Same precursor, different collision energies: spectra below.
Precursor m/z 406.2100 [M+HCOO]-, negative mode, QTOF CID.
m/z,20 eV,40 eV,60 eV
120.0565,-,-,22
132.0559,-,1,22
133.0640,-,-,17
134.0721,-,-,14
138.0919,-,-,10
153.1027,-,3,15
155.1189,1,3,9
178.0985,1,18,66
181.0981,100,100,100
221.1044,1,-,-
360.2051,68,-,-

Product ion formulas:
360.2051 C18H26N5O3-, 181.0981 C9H13N2O2-, 178.0985 C9H12N3O-, 153.1027 C8H13N2O-, 138.0919 C8H12NO-, 134.0721 C7H8N3-, 132.0559 C7H6N3-, 120.0565 C6H6N3-
Top-ranked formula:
C18H27N5O3
Proposed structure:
C1COCCN1c1ccc(NC(=O)NC2CCCCCC2C(N)=O)cn1
